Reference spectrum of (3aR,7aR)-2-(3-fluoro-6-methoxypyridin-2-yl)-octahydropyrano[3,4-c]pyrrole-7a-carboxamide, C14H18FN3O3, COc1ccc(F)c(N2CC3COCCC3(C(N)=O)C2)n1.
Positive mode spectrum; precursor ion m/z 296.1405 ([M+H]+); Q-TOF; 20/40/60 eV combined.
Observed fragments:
**> 30 %** 118.029 [C7H4NO+] 143.062 [C6H8FN2O+] 155.063 [C7H8FN2O+] 179.062 [C9H8FN2O+] 251.119 [C13H16FN2O2+] 296.142 [C14H19FN3O3+]
**≤ 5 %** 159.120
